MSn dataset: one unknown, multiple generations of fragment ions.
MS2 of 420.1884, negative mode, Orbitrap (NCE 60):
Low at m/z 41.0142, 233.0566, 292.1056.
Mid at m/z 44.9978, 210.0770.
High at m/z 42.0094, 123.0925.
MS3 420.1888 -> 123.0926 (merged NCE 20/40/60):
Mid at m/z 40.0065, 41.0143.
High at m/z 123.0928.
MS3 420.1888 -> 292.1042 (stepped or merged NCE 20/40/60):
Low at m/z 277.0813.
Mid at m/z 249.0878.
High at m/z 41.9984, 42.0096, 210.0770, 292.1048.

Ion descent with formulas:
C19H26N5O6- -(C7H12O2)-> C12H14N5O4-
1. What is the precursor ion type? [M+HCOO]-
2. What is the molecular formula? C18H25N5O4
3. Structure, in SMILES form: C(=O)(NCc1nnnn1C1CCCCC1)c1cc(OC)c(OC)c(OC)c1
